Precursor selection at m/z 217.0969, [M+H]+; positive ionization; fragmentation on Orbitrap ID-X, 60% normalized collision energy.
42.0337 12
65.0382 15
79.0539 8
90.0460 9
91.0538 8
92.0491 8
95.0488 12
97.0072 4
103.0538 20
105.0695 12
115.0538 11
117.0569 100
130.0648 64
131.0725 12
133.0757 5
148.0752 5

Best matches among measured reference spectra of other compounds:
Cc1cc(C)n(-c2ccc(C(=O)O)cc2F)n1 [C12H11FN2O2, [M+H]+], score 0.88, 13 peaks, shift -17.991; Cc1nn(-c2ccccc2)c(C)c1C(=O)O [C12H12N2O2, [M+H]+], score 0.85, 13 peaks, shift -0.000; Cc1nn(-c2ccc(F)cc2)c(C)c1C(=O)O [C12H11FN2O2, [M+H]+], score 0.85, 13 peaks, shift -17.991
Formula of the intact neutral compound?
C12H12N2O2
Major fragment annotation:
95.0488 C6H7O+, 79.0539 C6H7+
Which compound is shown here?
4-(3,5-dimethyl-1H-pyrazol-1-yl)benzoic acid
Putative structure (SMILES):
Cc1cc(C)n(-c2ccc(C(=O)O)cc2)n1
